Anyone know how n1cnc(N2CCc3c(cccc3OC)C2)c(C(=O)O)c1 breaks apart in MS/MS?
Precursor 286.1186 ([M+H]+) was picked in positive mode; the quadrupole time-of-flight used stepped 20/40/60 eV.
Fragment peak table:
intense at m/z 242.1292 286.1194.
moderate at m/z 81.0453 96.0560 104.0620 108.0560 131.0494 132.0572 226.0978 227.1048.
faint at m/z 80.0373 91.0547 95.0483 103.0546 115.0546 146.0609 162.0914 212.0825.
CCS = 169.2
